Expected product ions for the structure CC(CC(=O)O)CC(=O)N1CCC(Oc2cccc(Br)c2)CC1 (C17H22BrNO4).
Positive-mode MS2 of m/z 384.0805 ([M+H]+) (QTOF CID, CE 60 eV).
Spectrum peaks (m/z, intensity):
| m/z | rel. int. | ion |
|---|---|---|
| 152.108 | 100 | C9H14NO+ |
| 184.960 | 33 | C7H6BrO+ |
| 166.123 | 28 | C10H16NO+ |
| 131.050 | 24 | C9H7O+ |
| 97.089 | 17 | C6H11N+ |
| 132.057 | 15 | C9H8O+ |
| 154.949 | 14 | C6H4Br+ |
| 84.081 | 13 | C5H10N+ |
| 145.065 | 12 | C10H9O+ |
| 110.061 | 12 | C6H8NO+ |
| 112.076 | 10 | C6H10NO+ |
| 338.075 | 6 | C16H21BrNO2+ |
CCS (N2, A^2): 185.8
